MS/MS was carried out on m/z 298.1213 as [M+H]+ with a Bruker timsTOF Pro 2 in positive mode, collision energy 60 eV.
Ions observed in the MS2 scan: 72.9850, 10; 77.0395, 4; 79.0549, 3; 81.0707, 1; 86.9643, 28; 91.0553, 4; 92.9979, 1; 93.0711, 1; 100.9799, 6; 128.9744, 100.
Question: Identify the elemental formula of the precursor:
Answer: C15H21ClNO3+
Question: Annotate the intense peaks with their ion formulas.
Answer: 128.9744 C5H2ClO2+; 100.9799 C4H2ClO+; 91.0553 C7H7+; 77.0395 C6H5+; 72.9850 C3H2Cl+
Question: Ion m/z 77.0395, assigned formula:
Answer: C6H5+
Question: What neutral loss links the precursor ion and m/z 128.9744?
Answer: C10H19NO
Question: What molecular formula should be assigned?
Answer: C15H20ClNO3
Question: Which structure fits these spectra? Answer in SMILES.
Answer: O=C(c1ccoc1Cl)N1CCCC1C1CCCCC1O
